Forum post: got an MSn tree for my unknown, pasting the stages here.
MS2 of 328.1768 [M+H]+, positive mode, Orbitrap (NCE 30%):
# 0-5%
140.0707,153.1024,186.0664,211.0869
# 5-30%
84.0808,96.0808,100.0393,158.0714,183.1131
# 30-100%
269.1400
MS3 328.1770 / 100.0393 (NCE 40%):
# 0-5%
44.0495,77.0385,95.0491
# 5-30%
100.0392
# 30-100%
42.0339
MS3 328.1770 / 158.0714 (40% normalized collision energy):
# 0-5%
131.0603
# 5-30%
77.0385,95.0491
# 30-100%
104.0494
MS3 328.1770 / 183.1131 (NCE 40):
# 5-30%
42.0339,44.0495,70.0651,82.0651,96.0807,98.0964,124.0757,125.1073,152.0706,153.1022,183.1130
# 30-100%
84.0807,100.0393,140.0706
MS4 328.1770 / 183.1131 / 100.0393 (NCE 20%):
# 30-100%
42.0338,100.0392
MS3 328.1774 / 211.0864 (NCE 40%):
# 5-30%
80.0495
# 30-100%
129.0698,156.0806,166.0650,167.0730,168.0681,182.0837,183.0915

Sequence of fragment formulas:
C17H22N5O2+, minus C8H14N2O2 gives C9H8N3+
C17H22N5O2+, minus C8H7N3 gives C9H15N2O2+
{"formula": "C17H21N5O2", "smiles": "C(C(=O)N1CCCCC1C(=O)NC)n1cnc(-c2ccccc2)n1"}
